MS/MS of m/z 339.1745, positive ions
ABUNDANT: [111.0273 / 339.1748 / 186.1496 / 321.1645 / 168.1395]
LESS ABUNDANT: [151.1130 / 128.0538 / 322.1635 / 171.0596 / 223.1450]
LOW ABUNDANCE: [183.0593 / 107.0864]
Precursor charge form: [M+H]+
Uncharged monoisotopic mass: 338.1664
Formula: C17H26N2O3S
Which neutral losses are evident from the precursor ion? H2O (water) to 321.1645
Rings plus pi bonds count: 6
Annotated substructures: alcohol, urea, thiophene
Propose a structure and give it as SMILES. Cc1cscc1CNC(=O)NCC1CCC2(CCOCC2)C1O
Instrument: Bruker timsTOF Pro 2
Collision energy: 20 eV
CCS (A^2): 180.4
